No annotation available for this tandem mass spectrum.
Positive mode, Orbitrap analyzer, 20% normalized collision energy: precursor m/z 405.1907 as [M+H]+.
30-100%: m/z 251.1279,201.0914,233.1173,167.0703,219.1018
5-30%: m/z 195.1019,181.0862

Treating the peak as [M+H]+ leaves a neutral of 405.1907 - 1.0073 = 404.1834 Da.
Searched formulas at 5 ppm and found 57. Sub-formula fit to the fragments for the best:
C22H28O7 -0.2 ppm, 100%
C18H32F4OS2 +0.9 ppm, 100%
C15H31ClF2N4O2S +2.5 ppm, 100%
Result: C22H28O7 (-0.2 ppm, RDBE 9). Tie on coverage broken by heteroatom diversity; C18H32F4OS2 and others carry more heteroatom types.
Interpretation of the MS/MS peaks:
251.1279 C14H19O4+, loss of C8H10O3
233.1173 C14H17O3+, loss of C8H12O4
219.1018 C13H15O3+, loss of C9H14O4
201.0914 C13H13O2+, loss of C9H16O5
167.0703 C9H11O3+, loss of C13H18O4
Record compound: Fragransin B2 [C22H28O7] COc1cc(C2OC(c3cc(OC)c(O)c(OC)c3)C(C)C2C)cc(OC)c1O
Which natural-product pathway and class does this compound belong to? Shikimates and Phenylpropanoids; Lignans; Furanoid lignans
Which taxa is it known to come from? Licaria aurea
